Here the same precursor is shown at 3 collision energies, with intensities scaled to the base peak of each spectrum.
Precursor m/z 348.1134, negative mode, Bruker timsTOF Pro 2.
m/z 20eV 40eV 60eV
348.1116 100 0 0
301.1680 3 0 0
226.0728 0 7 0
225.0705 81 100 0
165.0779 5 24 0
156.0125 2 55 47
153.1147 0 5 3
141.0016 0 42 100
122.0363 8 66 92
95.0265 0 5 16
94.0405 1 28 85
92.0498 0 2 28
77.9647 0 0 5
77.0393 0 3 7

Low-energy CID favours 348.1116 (C15H18N5O3S-), whereas high-energy CID favours 141.0016 (C6H5O2S-).
ADDUCT	[M-H]-
FORMULA	C15H19N5O3S
NAME	1-[4-(benzenesulfonyl)piperazin-1-yl]-3-(4H-1,2,4-triazol-3-yl)propan-1-one
SMILES	c1cccc(S(=O)(=O)N2CCN(C(=O)CCc3nnc[nH]3)CC2)c1
